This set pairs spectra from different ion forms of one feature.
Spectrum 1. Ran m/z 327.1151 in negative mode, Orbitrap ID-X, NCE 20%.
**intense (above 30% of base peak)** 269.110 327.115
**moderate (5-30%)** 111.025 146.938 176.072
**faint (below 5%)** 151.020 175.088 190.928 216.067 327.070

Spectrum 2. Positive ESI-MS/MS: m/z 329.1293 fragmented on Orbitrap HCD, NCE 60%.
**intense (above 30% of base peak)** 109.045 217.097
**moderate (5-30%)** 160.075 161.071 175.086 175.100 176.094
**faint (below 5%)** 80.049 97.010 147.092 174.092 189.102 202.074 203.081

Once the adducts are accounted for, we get 328.1224 from 327.1151 as [M-H]-, 328.1220 from 329.1293 as [M+H]+.
{"formula": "C18H17FN2O3", "fragments": "from the [M-H]- precursor, 269.110 C16H14FN2O-; 176.072 C10H10NO2-; 111.025 C6H4FO-", "smiles": "CN1C(=O)CCc2cc(NC(=O)COc3ccc(F)cc3)ccc21"}
